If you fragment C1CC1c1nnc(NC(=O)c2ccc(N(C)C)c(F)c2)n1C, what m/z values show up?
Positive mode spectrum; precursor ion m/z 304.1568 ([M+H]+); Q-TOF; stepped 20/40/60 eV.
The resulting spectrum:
166.068 100
304.157 20
138.072 9
123.049 7
109.046 4
122.041 3
118.066 3
110.051 3
91.055 3
97.045 2
